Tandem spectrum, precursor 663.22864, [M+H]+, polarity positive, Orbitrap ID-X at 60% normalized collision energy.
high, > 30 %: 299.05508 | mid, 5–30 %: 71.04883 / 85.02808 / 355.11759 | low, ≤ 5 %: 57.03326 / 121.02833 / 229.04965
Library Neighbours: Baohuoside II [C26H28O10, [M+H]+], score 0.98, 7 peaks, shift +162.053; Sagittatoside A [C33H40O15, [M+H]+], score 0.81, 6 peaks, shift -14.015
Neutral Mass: 662.2211
Formula: C32H38O15
Fragments: 355.11759 C20H19O6+; 85.02808 C4H5O2+; 71.04883 C4H7O+
Class: Phenylpropanoids and polyketides / Flavonoids
Np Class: Shikimates and Phenylpropanoids; Flavonoids
Smiles: CC(C)=CCc1c(OC2OC(CO)C(O)C(O)C2O)cc(O)c2c(=O)c(OC3OC(C)C(O)C(O)C3O)c(-c3ccc(O)cc3)oc12
Name: Epimedoside A
Main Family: Berberidaceae
